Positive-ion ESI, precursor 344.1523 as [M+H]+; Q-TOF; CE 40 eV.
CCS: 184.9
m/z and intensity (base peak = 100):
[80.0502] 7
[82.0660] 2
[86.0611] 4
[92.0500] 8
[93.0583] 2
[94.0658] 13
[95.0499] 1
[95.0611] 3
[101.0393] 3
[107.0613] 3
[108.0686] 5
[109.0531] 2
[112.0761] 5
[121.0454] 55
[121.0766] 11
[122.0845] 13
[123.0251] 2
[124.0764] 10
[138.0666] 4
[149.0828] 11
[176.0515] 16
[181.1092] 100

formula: C17H18FN5O2
rdbe: 11
name: 4-[(3S,4S)-1-{[5-(3-fluorophenyl)-1,3-oxazol-2-yl]methyl}-4-methoxypyrrolidin-3-yl]-1H-1,2,3-triazole
smiles: COC1CN(Cc2ncc(-c3cccc(F)c3)o2)CC1c1c[nH]nn1
